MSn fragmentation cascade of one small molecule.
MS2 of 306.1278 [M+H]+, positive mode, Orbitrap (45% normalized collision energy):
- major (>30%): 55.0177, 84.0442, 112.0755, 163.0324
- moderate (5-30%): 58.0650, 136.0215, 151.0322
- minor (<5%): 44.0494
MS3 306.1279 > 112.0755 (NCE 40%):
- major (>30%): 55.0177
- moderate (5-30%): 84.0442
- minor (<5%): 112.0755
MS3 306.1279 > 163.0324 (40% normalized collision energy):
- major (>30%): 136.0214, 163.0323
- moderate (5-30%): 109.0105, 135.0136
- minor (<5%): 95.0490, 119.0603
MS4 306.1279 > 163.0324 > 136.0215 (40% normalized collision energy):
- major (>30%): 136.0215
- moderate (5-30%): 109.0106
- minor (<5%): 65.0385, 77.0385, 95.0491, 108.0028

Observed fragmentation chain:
C15H20N3O2S+ -(C9H10N2OS)-> C6H10NO+
C15H20N3O2S+ -(C7H13NO2)-> C8H7N2S+ -(CHN)-> C7H6NS+
1. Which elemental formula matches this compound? C15H19N3O2S
2. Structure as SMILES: COCCCNC(=O)C1CN(c2nc3ccccc3s2)C1
